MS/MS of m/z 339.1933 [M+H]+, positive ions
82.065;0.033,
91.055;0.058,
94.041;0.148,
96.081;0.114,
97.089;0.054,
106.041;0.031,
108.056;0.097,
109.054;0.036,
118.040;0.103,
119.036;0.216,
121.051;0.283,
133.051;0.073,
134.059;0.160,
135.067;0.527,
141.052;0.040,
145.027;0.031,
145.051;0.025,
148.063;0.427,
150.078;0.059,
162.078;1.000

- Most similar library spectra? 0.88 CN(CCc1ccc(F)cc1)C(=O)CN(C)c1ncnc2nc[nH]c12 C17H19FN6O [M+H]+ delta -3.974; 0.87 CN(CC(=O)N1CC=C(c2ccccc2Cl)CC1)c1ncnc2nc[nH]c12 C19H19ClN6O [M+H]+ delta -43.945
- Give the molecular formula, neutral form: C18H22N6O
- Annotate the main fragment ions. 162.078 C7H8N5+; 150.078 C6H8N5+; 148.063 C6H6N5+; 133.051 C6H5N4+; 121.051 C5H5N4+; 119.036 C5H3N4+; 96.081 C6H10N+; 91.055 C7H7+
- Inferred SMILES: c1cccc(C(CC)CNC(=O)CN(C)c2ncnc3nc[nH]c23)c1
- Instrument: Bruker timsTOF Pro 2
- Collision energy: 60 eV
- CCS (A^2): 180.2
